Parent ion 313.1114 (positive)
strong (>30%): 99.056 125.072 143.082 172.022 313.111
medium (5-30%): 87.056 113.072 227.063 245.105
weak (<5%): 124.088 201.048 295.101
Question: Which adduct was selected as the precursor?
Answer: [M+H]+
Question: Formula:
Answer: C13H14F2N4O3
Question: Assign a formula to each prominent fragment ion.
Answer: 227.063 C10H9F2N2O2+; 172.022 C7H4F2NO2+; 99.056 C4H7N2O+
Question: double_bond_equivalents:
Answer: 8
Question: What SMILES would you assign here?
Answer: O=C(c1ccc(OC(F)F)nc1)N1CC(N2CCNC2=O)C1
Question: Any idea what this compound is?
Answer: 1-{1-[6-(difluoromethoxy)pyridine-3-carbonyl]azetidin-3-yl}imidazolidin-2-one
Question: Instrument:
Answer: Bruker timsTOF Pro 2
Question: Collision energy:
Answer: 20 eV
Question: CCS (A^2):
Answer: 170.2
